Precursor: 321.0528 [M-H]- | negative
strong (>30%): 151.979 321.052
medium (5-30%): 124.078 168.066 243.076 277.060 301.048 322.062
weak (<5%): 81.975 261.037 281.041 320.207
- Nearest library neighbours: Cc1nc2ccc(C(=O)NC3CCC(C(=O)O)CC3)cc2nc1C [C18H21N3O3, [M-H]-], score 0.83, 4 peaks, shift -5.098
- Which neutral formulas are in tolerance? C12H13F3N2O3S (+0.6 ppm), C15H15O6P (-1.7 ppm), C7H20ClN4O4PS (-9.5 ppm); 95 CHNOPSFCl formulas within 10 ppm
- Elemental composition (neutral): C12H13F3N2O3S
- Which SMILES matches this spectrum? CCC(NC(=O)C1CC1C(=O)O)c1nc(C(F)(F)F)cs1
- Exam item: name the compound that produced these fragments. 2-({1-[4-(trifluoromethyl)-1,3-thiazol-2-yl]propyl}carbamoyl)cyclopropane-1-carboxylic acid
- MS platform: Bruker timsTOF Pro 2
- CE: 20 eV
- Collision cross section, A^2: 176.8
